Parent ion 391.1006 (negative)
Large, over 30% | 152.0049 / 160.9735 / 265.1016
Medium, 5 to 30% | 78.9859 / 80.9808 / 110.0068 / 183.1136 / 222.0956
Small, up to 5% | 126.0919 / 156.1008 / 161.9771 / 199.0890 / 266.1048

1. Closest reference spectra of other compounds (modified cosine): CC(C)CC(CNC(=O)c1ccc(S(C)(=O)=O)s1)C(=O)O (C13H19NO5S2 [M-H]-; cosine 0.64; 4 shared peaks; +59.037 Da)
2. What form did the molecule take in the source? [M+HCOO]-
3. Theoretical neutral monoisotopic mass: 346.1021
4. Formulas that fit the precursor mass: C14H22N2O4S2 (+0.9 ppm), C11H23FN2O5S2 (-2.4 ppm), C13H18F4O6 (-4.5 ppm); 93 CHNOPSFCl formulas within 10 ppm
5. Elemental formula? C14H22N2O4S2
6. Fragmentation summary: 265.1016 C13H17N2O2S-; 183.1136 C9H15N2O2-; 160.9735 C5H5O2S2-; 152.0049 C6H4N2OS-; 78.9859 CH3O2S-
7. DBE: 5
8. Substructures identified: sulfone; methoxy; urea; thiophene
9. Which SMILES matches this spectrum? COCC1(CNC(=O)NCc2ccc(S(C)(=O)=O)s2)CCC1
10. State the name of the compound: 1-[(5-methanesulfonylthiophen-2-yl)methyl]-3-{[1-(methoxymethyl)cyclobutyl]methyl}urea
11. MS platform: Bruker timsTOF Pro 2
12. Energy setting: 40 eV
13. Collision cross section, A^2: 192.4
